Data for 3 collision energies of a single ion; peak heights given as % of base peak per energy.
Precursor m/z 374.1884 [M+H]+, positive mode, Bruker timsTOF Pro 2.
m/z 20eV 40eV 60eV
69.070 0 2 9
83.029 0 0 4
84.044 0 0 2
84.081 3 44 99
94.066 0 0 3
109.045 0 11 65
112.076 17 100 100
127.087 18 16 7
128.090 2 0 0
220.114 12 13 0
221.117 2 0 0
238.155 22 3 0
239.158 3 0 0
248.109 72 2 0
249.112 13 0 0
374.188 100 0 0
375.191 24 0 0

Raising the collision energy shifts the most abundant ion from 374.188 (C20H25FN3O3+) to 112.076 (C6H10NO+).
Assigned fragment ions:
248.109 C14H15FNO2+; 238.155 C12H20N3O2+; 220.114 C13H15FNO+; 127.087 C6H11N2O+; 112.076 C6H10NO+; 109.045 C7H6F+; 84.081 C5H10N+
Identify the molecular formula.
C20H24FN3O3
Structure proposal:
Cc1cc(CN(C)C(=O)C2CCCN(C(=O)Cc3ccc(F)cc3)C2)no1
